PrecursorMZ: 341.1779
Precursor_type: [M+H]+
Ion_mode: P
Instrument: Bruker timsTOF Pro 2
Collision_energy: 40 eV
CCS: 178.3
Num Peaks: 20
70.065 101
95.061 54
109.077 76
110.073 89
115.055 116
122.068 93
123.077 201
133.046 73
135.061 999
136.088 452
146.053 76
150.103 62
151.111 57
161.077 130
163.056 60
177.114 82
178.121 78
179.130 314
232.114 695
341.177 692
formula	C19H21FN4O
smiles	Cc1nccc(N2CCN(C(=O)C3(c4cccc(F)c4)CC3)CC2)n1
